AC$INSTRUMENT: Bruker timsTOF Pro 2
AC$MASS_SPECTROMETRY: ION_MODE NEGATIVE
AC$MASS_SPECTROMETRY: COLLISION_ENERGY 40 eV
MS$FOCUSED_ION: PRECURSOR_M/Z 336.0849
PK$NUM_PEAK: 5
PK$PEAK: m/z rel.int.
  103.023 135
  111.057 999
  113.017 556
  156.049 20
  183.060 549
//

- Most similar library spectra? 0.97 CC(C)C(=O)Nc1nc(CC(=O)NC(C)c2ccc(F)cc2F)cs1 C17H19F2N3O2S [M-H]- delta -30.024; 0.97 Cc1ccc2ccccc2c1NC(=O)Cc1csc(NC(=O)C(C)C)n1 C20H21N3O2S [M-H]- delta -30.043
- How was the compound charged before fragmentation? [M-H]-
- Molecular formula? C15H19N3O2S2
- The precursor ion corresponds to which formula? C15H18N3O2S2-
- Formula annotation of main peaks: 183.060 C8H11N2OS-; 113.017 C4H5N2S-
- Predicted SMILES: Cc1csc(CNC(=O)Cc2csc(NC(=O)C(C)C)n2)c1
